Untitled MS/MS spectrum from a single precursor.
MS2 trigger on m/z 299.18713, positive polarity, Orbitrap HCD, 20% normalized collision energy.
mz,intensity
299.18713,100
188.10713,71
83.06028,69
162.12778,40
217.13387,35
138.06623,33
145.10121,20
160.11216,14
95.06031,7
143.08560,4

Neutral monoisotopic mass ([M+H]+): 299.18713 - 1.0073 = 298.1799 Da
Within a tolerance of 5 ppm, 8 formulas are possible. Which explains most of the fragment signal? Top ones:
C17H22N4O +1.7 ppm, 100%
C14H23FN4O2 -2.2 ppm, 63%
C15H27N2O2P -3.9 ppm, 51%
Preferred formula C17H22N4O -- +1.7 ppm, RDBE 9, strongest fragment support.
Observed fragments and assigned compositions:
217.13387 C13H17N2O+, loss of C4H6N2
188.10713 C12H14NO+, loss of C5H9N3
162.12778 C11H16N+, loss of C6H7N3O
160.11216 C11H14N+, loss of C6H9N3O
145.10121 C11H13+, loss of C6H10N4O
143.08560 C11H11+, loss of C6H12N4O
138.06623 C6H8N3O+, loss of C11H15N
95.06031 C5H7N2+, loss of C12H16N2O
83.06028 C4H7N2+, loss of C13H16N2O
Substructures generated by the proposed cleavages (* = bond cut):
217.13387 *CNC(=O)N1CCC(Cc2ccccc2)C1
188.10713 *C(=O)N1CCC(Cc2ccccc2)C1
162.12778 *N1CCC(Cc2ccccc2)C1
160.11216 *N1CCC(Cc2ccccc2)C1
The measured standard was 3-benzyl-N-[(1-methyl-1H-pyrazol-5-yl)methyl]pyrrolidine-1-carboxamide (C17H22N4O), SMILES Cn1nccc1CNC(=O)N1CCC(Cc2ccccc2)C1.
